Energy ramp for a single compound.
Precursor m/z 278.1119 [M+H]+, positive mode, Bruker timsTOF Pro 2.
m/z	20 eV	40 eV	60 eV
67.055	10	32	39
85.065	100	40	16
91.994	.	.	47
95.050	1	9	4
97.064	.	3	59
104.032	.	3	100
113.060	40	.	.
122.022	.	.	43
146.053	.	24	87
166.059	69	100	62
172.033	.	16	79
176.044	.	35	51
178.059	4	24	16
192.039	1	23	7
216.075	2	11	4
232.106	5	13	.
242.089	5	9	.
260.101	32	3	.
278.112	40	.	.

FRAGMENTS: 260.101 C11H13F3N3O+; 232.106 C10H13F3N3+; 216.075 C9H9F3N3+; 192.039 C6H5F3N3O+; 178.059 C6H7F3N3+; 176.044 C6H5F3N3+; 166.059 C5H7F3N3+; 146.053 C5H6F2N3+
FORMULA: C11H14F3N3O2
SMILES: Cn1nc(NC(=O)C2CCOCC2)cc1C(F)(F)F
